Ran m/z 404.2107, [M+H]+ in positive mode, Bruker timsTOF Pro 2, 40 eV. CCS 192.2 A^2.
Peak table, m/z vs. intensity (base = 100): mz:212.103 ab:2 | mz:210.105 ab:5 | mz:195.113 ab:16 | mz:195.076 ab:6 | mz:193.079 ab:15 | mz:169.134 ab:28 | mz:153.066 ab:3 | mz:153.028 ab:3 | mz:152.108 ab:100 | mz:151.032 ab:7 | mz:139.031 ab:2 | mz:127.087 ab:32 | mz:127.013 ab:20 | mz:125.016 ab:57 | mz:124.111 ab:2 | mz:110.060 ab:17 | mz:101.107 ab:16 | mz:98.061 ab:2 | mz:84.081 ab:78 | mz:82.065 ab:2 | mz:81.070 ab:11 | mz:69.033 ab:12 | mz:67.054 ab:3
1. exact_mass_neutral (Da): 403.2027
2. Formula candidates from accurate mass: C15H29F4N5OS (+1.3 ppm), C22H30ClN3O2 (+1.9 ppm), C14H28F3N5O5 (-2.1 ppm); 80 CHNOPSFCl formulas within 10 ppm
3. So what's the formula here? C22H30ClN3O2
4. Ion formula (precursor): C22H31ClN3O2+
5. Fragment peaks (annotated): 195.113 C10H15N2O2+; 169.134 C9H17N2O+; 152.108 C9H14NO+; 127.087 C6H11N2O+; 125.016 C7H6Cl+; 110.060 C6H8NO+; 101.107 C5H13N2+; 84.081 C5H10N+
6. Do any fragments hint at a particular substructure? 125.016 = chlorobenzyl, 84.081 = tetrahydropyridinium (piperidine type)
7. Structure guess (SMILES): O=C(NCC1(c2cccc(Cl)c2)CCCC1)NC1CCN(C(=O)C2CC2)CC1
